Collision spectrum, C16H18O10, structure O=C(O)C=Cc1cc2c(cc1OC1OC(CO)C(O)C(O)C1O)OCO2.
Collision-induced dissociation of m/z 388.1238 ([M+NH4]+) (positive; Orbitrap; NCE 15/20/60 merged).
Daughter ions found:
105.0334 2 C7H5O+
133.0283 71 C8H5O2+
135.0441 11 C8H7O2+
163.0391 22 C9H7O3+
167.0340 2 C8H7O4+
191.0341 52 C10H7O4+
209.0448 100 C10H9O5+
